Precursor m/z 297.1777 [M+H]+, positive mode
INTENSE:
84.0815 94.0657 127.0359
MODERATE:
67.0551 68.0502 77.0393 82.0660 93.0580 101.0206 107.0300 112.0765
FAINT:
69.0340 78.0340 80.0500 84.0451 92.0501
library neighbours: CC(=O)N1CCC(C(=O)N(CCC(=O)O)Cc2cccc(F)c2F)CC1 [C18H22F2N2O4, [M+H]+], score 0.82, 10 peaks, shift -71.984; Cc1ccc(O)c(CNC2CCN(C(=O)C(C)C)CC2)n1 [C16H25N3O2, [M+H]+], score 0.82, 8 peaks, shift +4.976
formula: C16H22F2N2O
smiles: CC(CCc1ccc(F)c(F)c1)NC(=O)C1CCNCC1
instrument: Bruker timsTOF Pro 2
collision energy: 60 eV
ccs: 167.7
